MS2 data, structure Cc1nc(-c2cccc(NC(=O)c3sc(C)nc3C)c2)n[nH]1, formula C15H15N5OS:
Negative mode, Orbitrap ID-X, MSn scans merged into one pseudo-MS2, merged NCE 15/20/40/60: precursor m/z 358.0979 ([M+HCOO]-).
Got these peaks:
peak 41.9984 20, peak 70.9961 70, peak 112.0229 18, peak 115.0303 5, peak 156.0330 6, peak 156.0568 7, peak 199.0626 100, peak 312.0923 75
